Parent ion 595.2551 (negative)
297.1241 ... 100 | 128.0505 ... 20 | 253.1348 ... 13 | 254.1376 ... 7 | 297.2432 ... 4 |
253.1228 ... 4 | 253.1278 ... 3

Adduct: [2M-H]-
Formula: C17H18N2O3
Smiles: CC1CCC(C(=O)O)CN1C(=O)c1cccc2cccnc12
Instrument: Bruker timsTOF Pro 2
Collision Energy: 20/40/60 eV combined
Ccs: 233.9
